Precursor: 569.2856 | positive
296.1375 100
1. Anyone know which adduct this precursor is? [2M+Na]+
2. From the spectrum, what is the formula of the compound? C15H19N3O2
3. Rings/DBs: 8
4. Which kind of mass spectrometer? Bruker timsTOF Pro 2
5. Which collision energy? 20/40/60 eV combined
6. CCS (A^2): 243.8
